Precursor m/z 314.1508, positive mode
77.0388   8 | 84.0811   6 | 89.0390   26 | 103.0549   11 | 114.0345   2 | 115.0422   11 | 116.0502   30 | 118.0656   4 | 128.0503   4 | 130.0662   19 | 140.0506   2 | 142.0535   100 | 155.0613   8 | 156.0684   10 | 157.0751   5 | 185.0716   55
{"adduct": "[M+H]+", "candidate_formulas": "C17H19N3O3 (+2.8 ppm), C12H17F2N7O (-8.8 ppm), C10H24FN5OS2 (+9.2 ppm); 34 CHNOPSFCl formulas within 10 ppm", "formula": "C17H19N3O3", "fragments": "185.0716 C11H9N2O+, 157.0751 C10H9N2+, 156.0684 C10H8N2+, 155.0613 C10H7N2+, 142.0535 C9H6N2+, 128.0503 C9H6N+, 84.0811 C5H10N+, 77.0388 C6H5+", "smiles": "OC(=O)C1CCCCN1C(=O)c1cc(C)n(-c2ccccc2)n1", "instrument": "Bruker timsTOF Pro 2", "collision_energy": "60 eV", "ccs": "175.6"}
